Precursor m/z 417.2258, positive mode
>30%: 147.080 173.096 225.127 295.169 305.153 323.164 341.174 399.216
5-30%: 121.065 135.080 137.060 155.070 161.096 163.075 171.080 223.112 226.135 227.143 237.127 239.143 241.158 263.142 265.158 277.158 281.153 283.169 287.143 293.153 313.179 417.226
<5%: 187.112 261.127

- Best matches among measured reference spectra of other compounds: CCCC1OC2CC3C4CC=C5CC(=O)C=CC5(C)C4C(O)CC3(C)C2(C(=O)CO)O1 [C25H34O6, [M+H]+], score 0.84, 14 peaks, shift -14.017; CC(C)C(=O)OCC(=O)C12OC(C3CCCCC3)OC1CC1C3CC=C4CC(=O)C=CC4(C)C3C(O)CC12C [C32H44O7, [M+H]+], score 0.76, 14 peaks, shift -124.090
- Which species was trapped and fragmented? [M+H]+
- Identify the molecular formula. C24H32O6
- Suggested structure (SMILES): CC1(C)OC2CC3C4CCC5=CC(=O)C=CC5(C)C4C(O)CC3(C)C2(C(=O)CO)O1
- Putative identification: Desonide
- Instrument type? Orbitrap ID-X
- Which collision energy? NCE 15%
